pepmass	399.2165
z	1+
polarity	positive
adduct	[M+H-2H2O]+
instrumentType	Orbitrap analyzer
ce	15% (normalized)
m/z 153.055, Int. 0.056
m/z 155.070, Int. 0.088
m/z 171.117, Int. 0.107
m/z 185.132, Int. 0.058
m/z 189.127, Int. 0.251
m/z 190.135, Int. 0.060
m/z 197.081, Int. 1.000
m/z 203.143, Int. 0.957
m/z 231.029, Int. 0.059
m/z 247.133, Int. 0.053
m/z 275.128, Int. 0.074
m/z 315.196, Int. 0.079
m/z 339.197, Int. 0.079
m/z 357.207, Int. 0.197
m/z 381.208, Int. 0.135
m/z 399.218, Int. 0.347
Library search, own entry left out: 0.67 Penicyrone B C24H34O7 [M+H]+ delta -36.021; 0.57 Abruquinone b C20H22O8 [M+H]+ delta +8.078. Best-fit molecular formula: C24H34O7. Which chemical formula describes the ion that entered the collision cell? C24H31O5+. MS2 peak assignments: 381.208 C24H29O4+, 357.207 C22H29O4+, 339.197 C22H27O3+, 203.143 C14H19O+, 197.081 C10H13O4+, 189.127 C13H17O+, 171.117 C13H15+, 155.070 C8H11O3+. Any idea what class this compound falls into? Fatty Acyls / Fatty alcohols. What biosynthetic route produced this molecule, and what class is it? Polyketides > Linear polyketides > Open-chain polyketides. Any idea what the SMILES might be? COc1c(C)c(C(C)(O)C(O)C(C)=CC(C)=CC2(C)OC(C)C3(C)OC23)oc(=O)c1C. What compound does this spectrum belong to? Verrucosidinol. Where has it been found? Penicillium aurantiogriseum.
